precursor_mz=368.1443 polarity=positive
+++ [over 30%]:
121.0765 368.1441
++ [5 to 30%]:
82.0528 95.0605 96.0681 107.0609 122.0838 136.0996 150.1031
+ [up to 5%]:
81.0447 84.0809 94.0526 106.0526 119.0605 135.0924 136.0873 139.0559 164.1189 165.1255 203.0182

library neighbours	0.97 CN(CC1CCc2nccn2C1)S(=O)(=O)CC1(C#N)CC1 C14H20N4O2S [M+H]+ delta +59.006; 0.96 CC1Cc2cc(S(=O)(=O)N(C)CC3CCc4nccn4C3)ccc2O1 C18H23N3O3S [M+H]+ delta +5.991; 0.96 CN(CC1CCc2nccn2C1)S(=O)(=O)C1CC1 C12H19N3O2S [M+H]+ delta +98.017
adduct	[M+H]+
formula	C17H22FN3O3S
fragments	150.1031 C8H12N3+, 122.0838 C7H10N2+, 121.0765 C7H9N2+, 95.0605 C5H7N2+, 82.0528 C4H6N2+
groups	methoxy, sulfonamide, benzene ring, imidazole, aryl fluoride
smiles	COc1ccc(S(=O)(=O)N(C)CC2CCc3nccn3C2)c(C)c1F
name	3-fluoro-N-({5H,6H,7H,8H-imidazo[1,2-a]pyridin-6-yl}methyl)-4-methoxy-N,2-dimethylbenzene-1-sulfonamide
instrument	Bruker timsTOF Pro 2
collision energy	20/40/60 eV combined
ccs	181.8
